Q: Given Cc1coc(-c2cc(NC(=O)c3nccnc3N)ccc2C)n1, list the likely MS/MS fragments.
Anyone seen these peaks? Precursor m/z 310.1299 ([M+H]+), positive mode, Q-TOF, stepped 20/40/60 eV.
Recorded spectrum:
67.0299 10%
94.0407 100% "C4H4N3+"
122.0353 36% "C5H4N3O+"
146.0605 4%
189.1027 51% "C11H13N2O+"
215.0821 8% "C12H11N2O2+"
292.1199 18% "C16H14N5O+"
310.1306 88% "C16H16N5O2+"
